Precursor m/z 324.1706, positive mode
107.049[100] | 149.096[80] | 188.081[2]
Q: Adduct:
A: [M+H]+
Q: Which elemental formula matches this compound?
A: C19H21N3O2
Q: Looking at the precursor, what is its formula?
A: C19H22N3O2+
Q: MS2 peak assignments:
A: 149.096 C10H13O+, 107.049 C7H7O+
Q: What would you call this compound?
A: 7-METHYL-N-{[4-(PROPAN-2-YLOXY)PHENYL]METHYL}IMIDAZO[1,2-A]PYRIDINE-2-CARBOXAMIDE
Q: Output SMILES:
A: Cc1ccn2cc(C(=O)NCc3ccc(OC(C)C)cc3)nc2c1
Q: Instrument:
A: Orbitrap ID-X
Q: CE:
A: NCE 20%
